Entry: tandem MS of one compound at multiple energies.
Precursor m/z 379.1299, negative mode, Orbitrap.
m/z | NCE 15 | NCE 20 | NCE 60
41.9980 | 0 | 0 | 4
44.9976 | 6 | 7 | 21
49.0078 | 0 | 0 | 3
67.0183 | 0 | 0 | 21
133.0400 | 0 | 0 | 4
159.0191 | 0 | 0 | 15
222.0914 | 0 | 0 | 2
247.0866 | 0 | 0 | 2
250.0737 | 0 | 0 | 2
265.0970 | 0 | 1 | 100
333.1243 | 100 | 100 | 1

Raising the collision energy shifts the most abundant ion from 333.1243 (C20H17N2O3-) to 265.0970 (C16H13N2O2-).
1. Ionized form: [M+HCOO]-
2. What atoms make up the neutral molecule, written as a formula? C20H18N2O3
3. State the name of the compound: N-{3-[(4-ethylbenzoyl)amino]phenyl}-2-furamide
4. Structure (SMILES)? CCc1ccc(C(=O)Nc2cccc(NC(=O)c3ccco3)c2)cc1
